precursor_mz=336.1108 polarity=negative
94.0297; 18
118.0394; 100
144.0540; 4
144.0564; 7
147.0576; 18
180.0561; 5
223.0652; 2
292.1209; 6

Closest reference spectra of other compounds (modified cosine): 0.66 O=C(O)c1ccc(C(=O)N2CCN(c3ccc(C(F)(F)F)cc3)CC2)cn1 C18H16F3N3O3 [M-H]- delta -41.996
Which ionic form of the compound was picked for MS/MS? [M-H]-
Neutral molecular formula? C17H15N5O3
Compute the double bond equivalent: 13
Which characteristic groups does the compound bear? carboxylic acid, amide, nitrile, pyridine, piperazine
SMILES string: N#Cc1cccnc1N1CCN(C(=O)c2ccc(C(=O)O)nc2)CC1
Which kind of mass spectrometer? Bruker timsTOF Pro 2
Energy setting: 40 eV
CCS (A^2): 194.4
